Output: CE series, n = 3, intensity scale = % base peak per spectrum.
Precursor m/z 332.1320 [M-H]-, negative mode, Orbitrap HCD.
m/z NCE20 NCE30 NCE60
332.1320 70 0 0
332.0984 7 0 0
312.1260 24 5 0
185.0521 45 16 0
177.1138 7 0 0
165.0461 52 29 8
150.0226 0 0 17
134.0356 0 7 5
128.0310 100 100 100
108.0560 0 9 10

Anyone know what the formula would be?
C16H17F2N5O
Molecular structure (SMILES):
Cc1ccc(N2CC(N(C)C(=O)Nc3c(F)cccc3F)C2)nn1
